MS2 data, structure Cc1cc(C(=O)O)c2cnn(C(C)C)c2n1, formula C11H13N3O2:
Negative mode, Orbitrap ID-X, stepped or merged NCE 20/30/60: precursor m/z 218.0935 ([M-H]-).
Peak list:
Large [>30%]: [174.1033]
Medium [5-30%]: [116.0253 131.0487 132.0690 218.0933]
Small [<5%]: [120.0202 131.0611 134.0360]
